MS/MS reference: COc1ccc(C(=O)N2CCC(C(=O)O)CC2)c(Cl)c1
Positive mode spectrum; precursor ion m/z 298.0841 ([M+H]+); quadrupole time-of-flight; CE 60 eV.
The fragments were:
≤ 5 %:
63.0226 [C5H3+]
5–30 %:
75.0229 [C6H3+]	97.9920 [C5H3Cl+]	113.0154 [C6H6Cl+]	141.0100 [C7H6ClO+]
> 30 %:
77.0386 [C6H5+]	110.9997 [C6H4Cl+]	125.9870 [C6H3ClO+]	169.0057 [C8H6ClO2+]
CCS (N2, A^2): 164.3
